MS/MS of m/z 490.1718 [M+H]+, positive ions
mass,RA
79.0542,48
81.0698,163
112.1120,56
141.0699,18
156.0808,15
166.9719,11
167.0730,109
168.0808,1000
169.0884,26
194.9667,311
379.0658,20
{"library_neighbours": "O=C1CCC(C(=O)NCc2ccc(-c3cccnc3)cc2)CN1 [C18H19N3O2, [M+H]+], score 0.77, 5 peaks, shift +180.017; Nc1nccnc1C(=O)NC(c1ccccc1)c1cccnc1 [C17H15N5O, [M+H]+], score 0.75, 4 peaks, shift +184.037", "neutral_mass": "489.1642", "candidate_formulas": "C17H33ClN3O9P (+0.5 ppm), C28H28ClN3OS (+0.7 ppm), C18H34ClF5NO2PS (-2.3 ppm), C19H24F4N7O2P (-4.1 ppm), C25H28FNO6S (+4.9 ppm); 158 CHNOPSFCl formulas within 5 ppm", "formula": "C28H28ClN3OS", "precursor_ion": "C28H29ClN3OS+", "class": "Organoheterocyclic compounds > Pyridines and derivatives > Phenylpyridines", "groups": "amide, secondary amine, benzene ring, pyridine, thiophene, aryl chloride", "smiles": "CNC1CCC(N(Cc2cccc(-c3ccncc3)c2)C(=O)c2sc3ccccc3c2Cl)CC1", "instrument": "Orbitrap ID-X", "collision_energy": "NCE 60%"}
